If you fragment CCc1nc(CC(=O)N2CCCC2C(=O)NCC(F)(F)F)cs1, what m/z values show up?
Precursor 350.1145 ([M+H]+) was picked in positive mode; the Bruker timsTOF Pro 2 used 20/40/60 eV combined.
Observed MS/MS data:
(70.065, 70), (70.995, 20), (126.037, 75), (154.032, 35), (197.090, 30), (223.090, 65), (251.085, 9), (350.115, 100)
